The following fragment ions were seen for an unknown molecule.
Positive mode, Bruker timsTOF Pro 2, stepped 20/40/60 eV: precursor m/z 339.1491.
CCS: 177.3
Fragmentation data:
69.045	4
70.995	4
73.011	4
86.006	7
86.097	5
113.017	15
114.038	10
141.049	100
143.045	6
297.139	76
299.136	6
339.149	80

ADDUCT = [M+H]+
FORMULA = C15H22N4O3S
NAME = N-ethyl-N-{4-[(4-methyl-2,5-dioxo-4-propylimidazolidin-1-yl)methyl]-1,3-thiazol-2-yl}acetamide
SMILES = CCCC1(C)NC(=O)N(Cc2csc(N(CC)C(C)=O)n2)C1=O
